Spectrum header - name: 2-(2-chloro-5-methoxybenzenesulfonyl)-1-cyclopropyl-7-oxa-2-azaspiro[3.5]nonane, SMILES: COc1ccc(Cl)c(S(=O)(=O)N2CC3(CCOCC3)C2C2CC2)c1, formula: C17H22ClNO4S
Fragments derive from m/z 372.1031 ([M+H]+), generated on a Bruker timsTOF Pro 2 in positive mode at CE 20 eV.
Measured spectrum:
95.0862 | 13%; 107.0859 | 13%; 121.1018 | 18%; 133.1016 | 15%; 151.1124 | 25%; 204.9726 | 53%; 233.9991 | 100%; 372.1040 | 22%
CCS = 181.0
